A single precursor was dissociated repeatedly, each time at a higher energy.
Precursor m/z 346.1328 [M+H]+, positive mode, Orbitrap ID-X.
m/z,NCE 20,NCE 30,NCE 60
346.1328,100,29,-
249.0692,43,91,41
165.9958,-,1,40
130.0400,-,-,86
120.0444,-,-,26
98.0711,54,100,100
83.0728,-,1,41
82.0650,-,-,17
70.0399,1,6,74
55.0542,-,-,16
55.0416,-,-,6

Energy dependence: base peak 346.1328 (C16H20N5O2S+) at low CE -> 98.0711 (C4H8N3+) at high CE.
{"fragments": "249.0692 C12H13N2O2S+, 165.9958 C7H4NO2S+, 130.0400 C7H4N3+, 98.0711 C4H8N3+, 83.0728 C5H9N+, 82.0650 C5H8N+, 70.0399 C2H4N3+, 55.0542 C4H7+", "formula": "C16H19N5O2S", "name": "3-{[2-(4-ethyl-4H-1,2,4-triazol-3-yl)piperidino]sulfonyl}benzonitrile", "smiles": "CCn1cnnc1C1CCCCN1S(=O)(=O)c1cccc(C#N)c1"}
